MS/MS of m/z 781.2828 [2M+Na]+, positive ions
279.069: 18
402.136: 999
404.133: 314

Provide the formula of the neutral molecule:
C19H23ClFN3O2
Instrument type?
Bruker timsTOF Pro 2
Collision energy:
40 eV
CCS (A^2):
261.3
